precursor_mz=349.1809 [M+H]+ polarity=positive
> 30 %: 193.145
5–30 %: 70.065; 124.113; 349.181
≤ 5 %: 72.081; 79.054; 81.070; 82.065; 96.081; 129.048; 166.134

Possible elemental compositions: C12H27ClF2N4O3 (-1.0 ppm), C16H24N6OS (+1.1 ppm), C18H25ClN4O (+5.6 ppm), C13H25ClF4N4 (+9.3 ppm); 50 CHNOPSFCl formulas within 10 ppm
What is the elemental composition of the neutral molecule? C16H24N6OS
Double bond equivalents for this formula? 8
Predicted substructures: amide; tertiary amine; piperidine; thiazole
Structure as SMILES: Cc1nc(NC(=O)C(C)N2CCCC(Cn3cncn3)C2)sc1C
Name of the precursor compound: N-(4,5-dimethyl-1,3-thiazol-2-yl)-2-{3-[(1H-1,2,4-triazol-1-yl)methyl]piperidin-1-yl}propanamide
Which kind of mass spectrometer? Bruker timsTOF Pro 2
CE: stepped 20/40/60 eV
Collision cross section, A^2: 183.7
